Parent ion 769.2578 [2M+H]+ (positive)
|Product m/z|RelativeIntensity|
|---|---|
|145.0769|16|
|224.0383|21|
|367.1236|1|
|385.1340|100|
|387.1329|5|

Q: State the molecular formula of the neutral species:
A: C19H20N4O3S
Q: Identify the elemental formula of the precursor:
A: C38H41N8O6S2+
Q: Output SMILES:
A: c12ccccc1nc(CCNC(=O)c1ccc(N3CCCS3(=O)=O)cc1)[nH]2
Q: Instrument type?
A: Bruker timsTOF Pro 2
Q: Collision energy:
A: stepped 20/40/60 eV
Q: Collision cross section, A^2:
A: 256.1
